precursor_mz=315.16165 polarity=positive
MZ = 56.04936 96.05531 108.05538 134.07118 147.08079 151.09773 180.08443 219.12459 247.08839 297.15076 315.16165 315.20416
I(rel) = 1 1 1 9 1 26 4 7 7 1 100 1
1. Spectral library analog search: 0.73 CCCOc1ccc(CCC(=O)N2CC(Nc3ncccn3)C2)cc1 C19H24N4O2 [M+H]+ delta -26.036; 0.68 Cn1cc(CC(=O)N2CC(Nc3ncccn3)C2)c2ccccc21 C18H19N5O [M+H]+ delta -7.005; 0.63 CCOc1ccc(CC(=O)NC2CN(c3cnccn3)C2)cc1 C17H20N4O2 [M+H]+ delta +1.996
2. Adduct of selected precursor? [M+H]+
3. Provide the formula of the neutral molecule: C17H19FN4O
4. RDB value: 10
5. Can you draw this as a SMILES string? Cc1ccc(CCC(=O)N2CC(Nc3ncccn3)C2)cc1F
6. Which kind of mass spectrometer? Orbitrap ID-X
7. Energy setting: NCE 20
